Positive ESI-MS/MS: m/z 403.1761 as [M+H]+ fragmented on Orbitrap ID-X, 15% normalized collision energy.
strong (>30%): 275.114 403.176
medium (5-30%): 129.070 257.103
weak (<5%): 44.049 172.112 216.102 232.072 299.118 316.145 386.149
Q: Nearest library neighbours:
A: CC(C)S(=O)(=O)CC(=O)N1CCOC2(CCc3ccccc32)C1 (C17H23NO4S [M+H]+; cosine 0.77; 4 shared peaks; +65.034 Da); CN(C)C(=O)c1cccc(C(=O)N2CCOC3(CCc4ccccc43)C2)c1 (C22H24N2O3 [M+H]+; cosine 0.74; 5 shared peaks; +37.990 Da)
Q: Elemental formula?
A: C23H22N4O3
Q: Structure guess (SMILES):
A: NC(=O)c1cc(C(=O)N2CCOC3(CCc4ccccc43)C2)nn1-c1ccccc1
